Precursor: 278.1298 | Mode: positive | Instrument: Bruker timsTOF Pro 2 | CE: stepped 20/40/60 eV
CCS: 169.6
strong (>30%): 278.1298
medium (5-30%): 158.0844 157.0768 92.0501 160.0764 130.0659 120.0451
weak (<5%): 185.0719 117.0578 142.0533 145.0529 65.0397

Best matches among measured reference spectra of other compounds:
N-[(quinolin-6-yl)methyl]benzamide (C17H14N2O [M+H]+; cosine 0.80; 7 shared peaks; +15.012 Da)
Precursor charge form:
[M+H]+
Monoisotopic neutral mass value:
277.1215
Formula:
C17H15N3O
Which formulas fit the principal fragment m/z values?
158.0844 C10H10N2+, 157.0768 C10H9N2+, 130.0659 C9H8N+, 120.0451 C7H6NO+, 92.0501 C6H6N+
Annotated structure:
Cc1ccc(C(=O)Nc2ccc(C)c3ncccc23)cn1
Proper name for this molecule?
6-methyl-N-(8-methylquinolin-5-yl)pyridine-3-carboxamide
